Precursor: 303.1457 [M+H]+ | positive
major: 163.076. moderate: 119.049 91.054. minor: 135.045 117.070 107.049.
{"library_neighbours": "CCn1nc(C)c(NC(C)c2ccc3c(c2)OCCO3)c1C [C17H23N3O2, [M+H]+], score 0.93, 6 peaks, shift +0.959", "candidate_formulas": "C15H18N4O3 (+1.8 ppm), C12H19FN4O4 (-2.0 ppm), C13H23N2O4P (-3.7 ppm); 33 CHNOPSFCl formulas within 10 ppm", "formula": "C15H18N4O3", "rdbe": "9", "smiles": "CC(NC(=O)CCn1cncn1)c1ccc2c(c1)OCCO2", "instrument": "Bruker timsTOF Pro 2", "collision_energy": "40 eV", "ccs": "164.2"}
